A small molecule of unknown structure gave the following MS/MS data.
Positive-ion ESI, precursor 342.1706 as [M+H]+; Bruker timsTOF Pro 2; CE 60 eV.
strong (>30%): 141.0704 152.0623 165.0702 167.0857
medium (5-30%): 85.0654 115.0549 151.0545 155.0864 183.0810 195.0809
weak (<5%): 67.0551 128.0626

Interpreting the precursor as [M+H]+ gives M = 342.1706 - 1.0073, i.e. 341.1633 Da.
formula_candidates=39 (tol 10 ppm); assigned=C20H23NO4; error=+1.8 ppm; rdbe=10
Sub-formulas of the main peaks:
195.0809 C14H11O+, loss of C6H13NO3
167.0857 C13H11+, loss of C7H13NO4
165.0702 C13H9+, loss of C7H15NO4
152.0623 C12H8+, loss of C8H16NO4
141.0704 C11H9+, loss of C9H15NO4
Putative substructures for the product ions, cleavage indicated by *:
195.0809 *CC(Cc1ccc2ccccc2c1)C(*)=O
167.0857 *CC(*)Cc1ccc2ccccc2c1
165.0702 *CC(*)Cc1ccc2ccccc2c1
152.0623 *C(*)Cc1ccc2ccccc2c1
Compound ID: 2-[(naphthalen-2-yl)methyl]-3-[(oxan-3-yl)formamido]propanoic acid; molecular formula C20H23NO4; SMILES O=C(O)C(CNC(=O)C1CCCOC1)Cc1ccc2ccccc2c1
